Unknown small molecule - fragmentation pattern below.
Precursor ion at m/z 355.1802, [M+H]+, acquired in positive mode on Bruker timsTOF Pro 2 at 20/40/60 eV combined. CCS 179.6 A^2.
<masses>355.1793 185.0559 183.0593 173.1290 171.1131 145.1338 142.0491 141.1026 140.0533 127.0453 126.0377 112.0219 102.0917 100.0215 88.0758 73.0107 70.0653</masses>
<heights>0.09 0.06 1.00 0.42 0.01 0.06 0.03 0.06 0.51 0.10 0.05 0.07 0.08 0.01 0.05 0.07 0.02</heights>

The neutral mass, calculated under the [M+H]+ assumption, is 355.1802 - 1.0073 = 354.1729 Da.
49 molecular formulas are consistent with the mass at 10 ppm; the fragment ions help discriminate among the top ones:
C16H26N4O3S +1.0 ppm, 98%
C15H28ClFN2O4 +2.1 ppm, 66%
C13H27FN4O4S -2.2 ppm, 59%
C10H27N8O2PS +3.9 ppm, 100%
C14H25F3N4OS +7.9 ppm, 82%
Tie-break: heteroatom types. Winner C16H26N4O3S (+1.0 ppm, RDBE 6); runner-up C10H27N8O2PS needs more element kinds.
Sub-formulas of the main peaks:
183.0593 C8H11N2OS+, loss of C8H16N2O2
173.1290 C8H17N2O2+, loss of C8H10N2OS
141.1026 C7H13N2O+, loss of C9H14N2O2S
140.0533 C7H10NS+, loss of C9H17N3O3
127.0453 C6H9NS+, loss of C10H18N3O3
112.0219 C5H6NS+, loss of C11H21N3O3
102.0917 C5H12NO+, loss of C11H15N3O2S
Our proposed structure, COCCN1CCCN(C(=O)NCC(C)c2ncc(C)s2)CC1=O, matches the formula C16H26N4O3S.
